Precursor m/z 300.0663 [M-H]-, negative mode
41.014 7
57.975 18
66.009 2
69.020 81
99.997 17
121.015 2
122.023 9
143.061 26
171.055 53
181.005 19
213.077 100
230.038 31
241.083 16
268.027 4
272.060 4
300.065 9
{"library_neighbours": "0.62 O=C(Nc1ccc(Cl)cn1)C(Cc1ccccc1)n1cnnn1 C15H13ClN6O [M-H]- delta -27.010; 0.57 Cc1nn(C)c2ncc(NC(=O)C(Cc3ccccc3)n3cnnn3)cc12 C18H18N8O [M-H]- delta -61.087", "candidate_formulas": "C10H13FN5O3P (-1.4 ppm), C9H17F2N3O2S2 (+1.8 ppm), C8H16FN3O6S (-2.7 ppm), C12H11N7OS (-3.3 ppm), C13H17Cl2N3O (-4.3 ppm); 28 CHNOPSFCl formulas within 5 ppm", "formula": "C12H11N7OS", "groups": "amide; benzene ring", "smiles": "O=C(Nc1nncs1)C(Cc1ccccc1)n1cnnn1", "instrument": "Orbitrap ID-X", "collision_energy": "30% (normalized)"}
